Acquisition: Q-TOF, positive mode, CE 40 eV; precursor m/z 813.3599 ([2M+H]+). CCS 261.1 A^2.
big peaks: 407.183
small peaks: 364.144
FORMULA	C21H22N6O3
FRAGMENTS	407.183 C21H23N6O3+
RDBE	14
